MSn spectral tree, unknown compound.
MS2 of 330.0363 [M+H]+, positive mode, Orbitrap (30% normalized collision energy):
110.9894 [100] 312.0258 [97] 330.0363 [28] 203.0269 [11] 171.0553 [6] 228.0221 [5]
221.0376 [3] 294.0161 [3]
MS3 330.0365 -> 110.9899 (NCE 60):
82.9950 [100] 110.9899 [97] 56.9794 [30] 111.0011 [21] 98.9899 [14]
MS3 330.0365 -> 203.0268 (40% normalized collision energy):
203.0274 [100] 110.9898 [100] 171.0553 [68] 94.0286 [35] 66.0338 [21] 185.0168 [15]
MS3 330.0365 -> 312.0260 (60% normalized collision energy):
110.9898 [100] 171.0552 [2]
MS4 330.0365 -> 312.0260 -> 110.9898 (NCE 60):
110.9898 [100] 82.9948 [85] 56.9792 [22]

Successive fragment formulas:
C15H12N3O2S2+ -(C10H9N3OS)-> C5H3OS+
C15H12N3O2S2+ -(C5H5NOS)-> C10H7N2OS+
C15H12N3O2S2+ -(H2O)-> C15H10N3OS2+ -(C10H7N3S)-> C5H3OS+
Q: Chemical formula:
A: C15H11N3O2S2
Q: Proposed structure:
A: O=C(Nc1cccc(NC(=O)c2cccs2)n1)c1cccs1
